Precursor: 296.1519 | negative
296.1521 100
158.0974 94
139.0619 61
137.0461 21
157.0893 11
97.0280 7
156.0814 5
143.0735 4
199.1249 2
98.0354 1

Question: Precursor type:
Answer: [M-H]-
Question: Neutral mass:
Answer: 297.1590
Question: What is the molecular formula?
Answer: C16H19N5O
Question: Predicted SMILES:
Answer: Cc1ccc2[nH]c(CN3CCn4c(n[nH]c4=O)C3)cc2c1C
Question: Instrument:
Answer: Bruker timsTOF Pro 2
Question: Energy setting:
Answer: stepped 20/40/60 eV
Question: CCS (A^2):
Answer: 176.4
